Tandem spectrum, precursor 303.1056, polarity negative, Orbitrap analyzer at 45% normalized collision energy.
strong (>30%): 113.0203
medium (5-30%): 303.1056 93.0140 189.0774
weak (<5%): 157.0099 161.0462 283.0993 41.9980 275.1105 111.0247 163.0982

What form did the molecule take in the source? [M-H]-. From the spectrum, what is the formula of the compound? C15H14F2N4O. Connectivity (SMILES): c1(C(=O)Nc2cnc(N3CCCC3)nc2)cc(F)cc(F)c1. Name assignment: 3,5-DIFLUORO-N-[2-(PYRROLIDIN-1-YL)PYRIMIDIN-5-YL]BENZAMIDE.
